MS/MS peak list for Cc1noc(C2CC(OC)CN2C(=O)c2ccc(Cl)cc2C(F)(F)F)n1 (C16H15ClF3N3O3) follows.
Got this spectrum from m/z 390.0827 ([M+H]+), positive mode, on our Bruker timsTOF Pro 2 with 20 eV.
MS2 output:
(206.983,100)[C8H3ClF3O+]  (306.051,53)[C13H12ClF3NO2+]  (370.078,5)[C16H15ClF2N3O3+]  (390.083,53)[C16H16ClF3N3O3+]
CCS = 178.3
